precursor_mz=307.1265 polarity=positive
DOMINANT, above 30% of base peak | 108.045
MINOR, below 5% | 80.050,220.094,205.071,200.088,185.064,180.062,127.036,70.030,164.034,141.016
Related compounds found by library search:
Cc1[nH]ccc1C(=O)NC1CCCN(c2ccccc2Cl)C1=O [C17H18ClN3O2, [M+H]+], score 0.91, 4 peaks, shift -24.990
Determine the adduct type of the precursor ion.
[M+H]+
Q: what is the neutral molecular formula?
C16H16F2N2O2
Annotated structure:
Cc1[nH]ccc1C(=O)N1CCOC(c2ccc(F)cc2F)C1
MS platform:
Bruker timsTOF Pro 2
Which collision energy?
40 eV
Collision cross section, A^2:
168.9
